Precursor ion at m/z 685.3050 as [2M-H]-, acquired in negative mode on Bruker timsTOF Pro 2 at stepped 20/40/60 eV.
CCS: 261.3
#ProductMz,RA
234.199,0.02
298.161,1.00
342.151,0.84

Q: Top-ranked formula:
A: C15H25N3O4S
Q: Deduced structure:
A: CCCCN1CCC(NS(=O)(=O)c2cc(C(=O)O)n(C)c2)CC1
